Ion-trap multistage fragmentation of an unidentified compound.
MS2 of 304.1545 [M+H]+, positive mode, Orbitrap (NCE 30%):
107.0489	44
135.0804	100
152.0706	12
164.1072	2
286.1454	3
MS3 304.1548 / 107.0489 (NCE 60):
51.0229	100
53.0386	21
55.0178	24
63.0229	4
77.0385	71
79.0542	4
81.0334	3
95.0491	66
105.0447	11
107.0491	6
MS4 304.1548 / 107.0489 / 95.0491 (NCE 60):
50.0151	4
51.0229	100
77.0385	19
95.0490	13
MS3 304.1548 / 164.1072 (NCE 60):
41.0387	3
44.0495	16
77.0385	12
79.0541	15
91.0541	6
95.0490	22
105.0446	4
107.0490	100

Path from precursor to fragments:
C17H22NO4+, minus C10H15NO3 gives C7H7O+, minus C gives C6H7O+
C17H22NO4+, minus C7H8O3 gives C10H14NO+
{"formula": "C17H21NO4", "class": "Benzenoids > Benzene and substituted derivatives > Phenethylamines", "smiles": "CC(Cc1ccc(O)cc1)NCC(O)c1cc(O)cc(O)c1", "name": "fenoterol"}
